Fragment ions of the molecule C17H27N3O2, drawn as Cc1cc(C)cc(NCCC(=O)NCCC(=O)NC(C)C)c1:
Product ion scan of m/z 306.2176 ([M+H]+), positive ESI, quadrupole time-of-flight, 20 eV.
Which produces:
- {134.0972, 1.00} C9H12N+
- {306.2186, 0.86} C17H28N3O2+
- {173.1291, 0.73} C8H17N2O2+
- {114.0560, 0.56} C5H8NO2+
- {131.1188, 0.36} C6H15N2O+
- {114.0923, 0.11} C6H12NO+
